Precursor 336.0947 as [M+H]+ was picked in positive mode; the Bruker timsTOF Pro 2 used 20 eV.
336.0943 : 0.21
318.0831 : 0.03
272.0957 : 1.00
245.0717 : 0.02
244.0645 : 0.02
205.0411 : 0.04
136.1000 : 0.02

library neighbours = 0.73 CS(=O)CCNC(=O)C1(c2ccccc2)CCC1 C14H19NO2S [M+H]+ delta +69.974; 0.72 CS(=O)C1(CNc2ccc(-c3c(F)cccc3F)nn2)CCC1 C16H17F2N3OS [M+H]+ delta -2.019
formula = C16H18ClN3OS
rdbe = 9
smiles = CS(=O)C1(CNc2ccc(-c3ccccc3Cl)nn2)CCC1
